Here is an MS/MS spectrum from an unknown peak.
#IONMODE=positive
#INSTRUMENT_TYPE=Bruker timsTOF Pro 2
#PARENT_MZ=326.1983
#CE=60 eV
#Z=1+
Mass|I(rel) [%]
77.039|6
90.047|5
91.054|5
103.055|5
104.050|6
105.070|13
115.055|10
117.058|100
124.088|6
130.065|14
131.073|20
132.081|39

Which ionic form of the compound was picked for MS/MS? [M+H]+. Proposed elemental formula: C18H23N5O. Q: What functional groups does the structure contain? amide; pyridine. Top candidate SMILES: Cc1nc(C2CC2)ccc1C(=O)N(C)Cc1nnc(C2CC2)n1C.
